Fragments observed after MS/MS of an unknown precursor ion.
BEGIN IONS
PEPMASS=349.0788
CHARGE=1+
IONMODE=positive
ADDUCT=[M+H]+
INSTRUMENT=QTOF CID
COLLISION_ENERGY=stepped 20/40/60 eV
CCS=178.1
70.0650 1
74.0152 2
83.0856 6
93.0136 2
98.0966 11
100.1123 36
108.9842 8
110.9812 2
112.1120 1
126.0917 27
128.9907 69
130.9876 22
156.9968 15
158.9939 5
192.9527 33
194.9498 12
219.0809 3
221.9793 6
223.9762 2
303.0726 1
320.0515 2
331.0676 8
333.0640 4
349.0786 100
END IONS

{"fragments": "331.0676 C14H17ClFN2O2S+; 221.9793 C7H6ClFNO2S+; 192.9527 C6H3ClFO2S+; 128.9907 C6H3ClF+; 126.0917 C7H12NO+; 108.9842 C6H2Cl+; 100.1123 C6H14N+; 98.0966 C6H12N+", "formula": "C14H18ClFN2O3S", "groups": "amide, sulfonamide, benzene ring, aryl fluoride, aryl chloride", "smiles": "C1CCCN(C(=O)CNS(=O)(=O)c2ccc(F)c(Cl)c2)CC1"}
